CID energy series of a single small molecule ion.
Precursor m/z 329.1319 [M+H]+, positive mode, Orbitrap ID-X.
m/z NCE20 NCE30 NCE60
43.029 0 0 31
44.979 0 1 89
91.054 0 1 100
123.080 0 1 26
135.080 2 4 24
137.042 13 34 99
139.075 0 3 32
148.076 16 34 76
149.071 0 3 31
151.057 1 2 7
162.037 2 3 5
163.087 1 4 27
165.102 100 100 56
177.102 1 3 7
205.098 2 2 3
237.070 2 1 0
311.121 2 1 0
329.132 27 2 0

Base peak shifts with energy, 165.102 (C9H13N2O+) first, then 91.054 (C7H7+) at the top of the ramp.
Neutral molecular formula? C18H20N2O2S. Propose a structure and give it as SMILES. COc1cc(C=NNC(=O)CSc2ccccc2C)ccc1C. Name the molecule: N'-(3-methoxy-4-methylbenzylidene)-2-[(2-methylphenyl)sulfanyl]acetohydrazide.
